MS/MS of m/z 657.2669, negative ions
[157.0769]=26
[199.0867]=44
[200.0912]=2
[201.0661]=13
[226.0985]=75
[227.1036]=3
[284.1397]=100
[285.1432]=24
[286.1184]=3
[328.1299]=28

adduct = [2M-H]-
neutral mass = 329.1376
formula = C17H19N3O4
fragments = 328.1299 C17H18N3O4-; 284.1397 C16H18N3O2-; 226.0985 C13H12N3O-; 199.0867 C12H11N2O-; 157.0769 C10H9N2-
rdbe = 10
groups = carboxylic acid, amide, benzene ring, morpholine, pyrazole
name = 2-{4-[4-(4-methyl-1H-pyrazol-1-yl)benzoyl]morpholin-3-yl}acetic acid
smiles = Cc1cnn(-c2ccc(C(=O)N3CCOCC3CC(=O)O)cc2)c1
instrument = Bruker timsTOF Pro 2
collision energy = 60 eV
ccs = 257.5
